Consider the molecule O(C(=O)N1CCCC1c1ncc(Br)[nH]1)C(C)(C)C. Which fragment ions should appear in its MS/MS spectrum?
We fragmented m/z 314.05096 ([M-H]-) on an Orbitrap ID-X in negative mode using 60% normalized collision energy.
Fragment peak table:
41.99799, 100; 57.03401, 3; 60.00847, 4; 65.01382, 2; 78.91823, 91; 117.04517, 3; 144.93986, 17; 183.96316, 22; 184.97102, 2; 185.96628, 5; 196.97084, 6; 211.98182, 10; 213.99747, 100
